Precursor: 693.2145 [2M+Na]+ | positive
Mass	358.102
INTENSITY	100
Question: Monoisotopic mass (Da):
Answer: 335.1133
Question: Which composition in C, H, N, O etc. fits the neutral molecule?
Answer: C18H16F3NO2
Question: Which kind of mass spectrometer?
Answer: Bruker timsTOF Pro 2
Question: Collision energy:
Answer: 60 eV
Question: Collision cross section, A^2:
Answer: 243.1
